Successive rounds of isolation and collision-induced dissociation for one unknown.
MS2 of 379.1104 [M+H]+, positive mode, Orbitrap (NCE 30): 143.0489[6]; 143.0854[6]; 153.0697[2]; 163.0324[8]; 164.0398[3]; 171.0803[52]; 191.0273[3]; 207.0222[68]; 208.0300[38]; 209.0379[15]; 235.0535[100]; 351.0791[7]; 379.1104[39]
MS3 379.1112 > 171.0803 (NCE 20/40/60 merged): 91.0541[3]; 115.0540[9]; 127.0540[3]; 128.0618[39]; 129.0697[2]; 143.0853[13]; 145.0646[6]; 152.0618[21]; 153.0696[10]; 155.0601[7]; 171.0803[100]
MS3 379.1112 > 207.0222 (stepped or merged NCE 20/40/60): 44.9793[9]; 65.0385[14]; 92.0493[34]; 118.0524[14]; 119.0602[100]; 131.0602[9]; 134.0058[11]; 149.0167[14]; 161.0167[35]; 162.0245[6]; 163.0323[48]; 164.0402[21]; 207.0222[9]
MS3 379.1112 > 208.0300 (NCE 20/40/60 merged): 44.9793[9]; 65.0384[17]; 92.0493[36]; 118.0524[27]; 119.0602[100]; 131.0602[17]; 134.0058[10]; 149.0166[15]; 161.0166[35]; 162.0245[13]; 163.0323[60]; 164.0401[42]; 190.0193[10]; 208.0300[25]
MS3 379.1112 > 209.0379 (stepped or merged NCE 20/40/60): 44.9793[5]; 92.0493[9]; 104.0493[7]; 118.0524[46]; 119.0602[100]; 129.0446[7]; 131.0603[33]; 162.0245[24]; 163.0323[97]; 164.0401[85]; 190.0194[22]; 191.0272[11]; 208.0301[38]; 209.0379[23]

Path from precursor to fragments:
C21H19N2O3S+ -(C9H8N2O2S)-> C12H11O+
C21H19N2O3S+ -(C12H12O)-> C9H7N2O2S+
C21H19N2O3S+ -(C12H11O)-> C9H8N2O2S+
C21H19N2O3S+ -(C12H10O)-> C9H9N2O2S+
{"formula": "C21H18N2O3S", "smiles": "O=C(O)Cn1c(SCCOc2cccc3ccccc23)nc2ccccc21"}
